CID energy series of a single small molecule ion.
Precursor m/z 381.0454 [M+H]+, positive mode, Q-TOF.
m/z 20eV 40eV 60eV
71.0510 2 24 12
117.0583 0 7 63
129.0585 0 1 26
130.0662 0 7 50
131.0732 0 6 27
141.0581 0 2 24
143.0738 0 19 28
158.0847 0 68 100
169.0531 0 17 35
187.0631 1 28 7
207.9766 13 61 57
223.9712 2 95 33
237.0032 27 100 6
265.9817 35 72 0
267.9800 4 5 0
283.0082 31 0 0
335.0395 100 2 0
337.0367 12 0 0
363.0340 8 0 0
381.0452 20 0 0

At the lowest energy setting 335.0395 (C15H16BrN2O2+) is the base peak; at the highest, 158.0847 (C10H10N2+) is.
1. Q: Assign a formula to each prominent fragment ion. 335.0395 C15H16BrN2O2+; 283.0082 C11H12BrN2O2+; 265.9817 C11H9BrNO2+; 237.0032 C10H10BrN2+; 207.9766 C9H7BrN+; 187.0631 C11H9NO2+; 169.0531 C11H7NO+; 158.0847 C10H10N2+
2. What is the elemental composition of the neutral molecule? C16H17BrN2O4
3. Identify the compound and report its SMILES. C(c1c[nH]c2ccc(Br)cc12)C(NC(=O)C1CCCO1)C(=O)O
4. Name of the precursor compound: 3-(5-bromo-1H-indol-3-yl)-2-[(oxolan-2-yl)formamido]propanoic acid
